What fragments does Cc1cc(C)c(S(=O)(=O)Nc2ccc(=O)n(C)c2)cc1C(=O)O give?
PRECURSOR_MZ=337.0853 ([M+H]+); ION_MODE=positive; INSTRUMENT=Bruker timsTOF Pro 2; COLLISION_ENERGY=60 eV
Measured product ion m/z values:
81.0451;5% "C4H5N2+"
82.0291;6%
95.0610;6% "C5H7N2+"
96.0449;11% "C5H6NO+"
97.0525;100%
109.0401;4% "C5H5N2O+"
124.0636;28% "C6H8N2O+"
130.0653;4%
Ion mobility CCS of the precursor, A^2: 174.7
